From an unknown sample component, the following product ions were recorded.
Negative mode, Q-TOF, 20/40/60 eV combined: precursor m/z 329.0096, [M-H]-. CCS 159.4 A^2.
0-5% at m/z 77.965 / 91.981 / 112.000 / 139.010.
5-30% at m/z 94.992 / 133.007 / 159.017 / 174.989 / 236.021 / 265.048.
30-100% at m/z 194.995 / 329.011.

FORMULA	C9H10ClF3N4O2S
SMILES	NS(=O)(=O)NC1CN(c2ncc(C(F)(F)F)cc2Cl)C1
